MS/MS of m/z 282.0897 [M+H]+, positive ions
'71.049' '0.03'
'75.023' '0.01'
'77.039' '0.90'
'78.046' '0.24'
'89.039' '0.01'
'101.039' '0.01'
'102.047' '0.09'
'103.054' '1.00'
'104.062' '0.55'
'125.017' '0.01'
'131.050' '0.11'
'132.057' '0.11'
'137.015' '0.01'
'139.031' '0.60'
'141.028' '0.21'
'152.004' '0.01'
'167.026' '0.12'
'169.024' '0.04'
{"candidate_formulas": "C14H16ClNO3 (+2.0 ppm), C10H17F2N3S2 (-2.7 ppm), C10H14F3N3OS (+5.2 ppm), C8H16F4NO3P (+7.2 ppm); 33 CHNOPSFCl formulas within 10 ppm", "formula": "C14H16ClNO3", "fragments": "167.026 C9H8ClO+; 139.031 C8H8Cl+; 104.062 C8H8+; 103.054 C8H7+; 77.039 C6H5+", "name": "N-[(5-chloro-2,3-dihydro-1-benzofuran-7-yl)methyl]oxolane-2-carboxamide", "smiles": "C1Cc2cc(Cl)cc(CNC(=O)C3CCCO3)c2O1", "instrument": "Bruker timsTOF Pro 2", "collision_energy": "60 eV", "ccs": "162.3"}
